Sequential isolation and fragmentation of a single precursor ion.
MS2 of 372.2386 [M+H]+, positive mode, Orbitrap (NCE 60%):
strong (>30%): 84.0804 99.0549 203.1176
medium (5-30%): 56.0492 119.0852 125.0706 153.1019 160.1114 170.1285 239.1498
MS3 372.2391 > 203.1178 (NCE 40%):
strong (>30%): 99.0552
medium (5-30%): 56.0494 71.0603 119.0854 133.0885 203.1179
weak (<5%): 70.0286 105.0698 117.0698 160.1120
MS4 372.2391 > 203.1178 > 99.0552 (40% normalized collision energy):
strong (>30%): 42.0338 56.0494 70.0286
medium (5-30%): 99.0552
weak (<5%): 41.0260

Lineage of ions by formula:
C20H30N5O2+ -(C8H15N3O)-> C12H15N2O+ -(C8H8)-> C4H7N2O+
- Deduce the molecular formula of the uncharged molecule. C20H29N5O2
- Proposed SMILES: C1(N2CCNC2=O)CCN(C(=O)NCCN2CCc3ccccc3C2)CC1
